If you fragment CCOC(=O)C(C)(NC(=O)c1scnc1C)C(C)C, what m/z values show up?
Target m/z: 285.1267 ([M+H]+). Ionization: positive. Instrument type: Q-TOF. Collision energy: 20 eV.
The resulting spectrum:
peak_mz: 100.0214; 126.0009; 211.0906; 213.0853; 239.0849; 285.1260
Rel. Int.: 20; 667; 1000; 64; 88; 206
ann: C4H6NS+; C5H4NOS+; C10H15N2OS+; -; C11H15N2O2S+; C13H21N2O3S+
Ion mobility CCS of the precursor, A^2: 170.4
